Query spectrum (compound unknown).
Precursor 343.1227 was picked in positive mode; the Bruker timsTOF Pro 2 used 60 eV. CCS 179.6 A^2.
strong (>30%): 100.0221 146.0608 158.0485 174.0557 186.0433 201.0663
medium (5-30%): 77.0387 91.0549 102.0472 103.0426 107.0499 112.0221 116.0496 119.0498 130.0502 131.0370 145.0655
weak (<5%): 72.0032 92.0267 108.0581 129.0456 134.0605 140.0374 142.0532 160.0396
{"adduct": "[M+H]+", "fragments": "201.0663 C11H9N2O2+; 158.0485 C9H6N2O+; 100.0221 C4H6NS+", "formula": "C17H18N4O2S", "name": "3-(4-methoxyphenyl)-N-methyl-N-[(4-methyl-1,3-thiazol-2-yl)methyl]-1H-pyrazole-4-carboxamide", "smiles": "COc1ccc(-c2n[nH]cc2C(=O)N(C)Cc2nc(C)cs2)cc1"}
